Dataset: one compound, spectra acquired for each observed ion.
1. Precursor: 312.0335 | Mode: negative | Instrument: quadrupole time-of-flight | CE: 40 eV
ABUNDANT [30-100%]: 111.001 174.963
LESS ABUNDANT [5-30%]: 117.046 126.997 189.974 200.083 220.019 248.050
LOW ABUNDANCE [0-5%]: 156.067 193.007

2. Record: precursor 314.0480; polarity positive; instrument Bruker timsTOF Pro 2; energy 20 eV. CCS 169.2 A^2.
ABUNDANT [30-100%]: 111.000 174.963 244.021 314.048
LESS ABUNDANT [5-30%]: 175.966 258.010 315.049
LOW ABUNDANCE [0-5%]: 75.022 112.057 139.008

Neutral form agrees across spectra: 313.0408 from 312.0335 as [M-H]-; 313.0407 from 314.0480 as [M+H]+.
Which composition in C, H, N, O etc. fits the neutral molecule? C11H12ClN5O2S. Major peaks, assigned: from the [M-H]- precursor, 189.974 C6H5ClNO2S-; 174.963 C6H4ClO2S-; 111.001 C6H4Cl-. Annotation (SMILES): c1ccc(S(=O)(=O)N2CCC(c3nn[nH]n3)C2)cc1Cl. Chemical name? 5-[1-(3-chlorobenzenesulfonyl)pyrrolidin-3-yl]-2H-1,2,3,4-tetrazole.
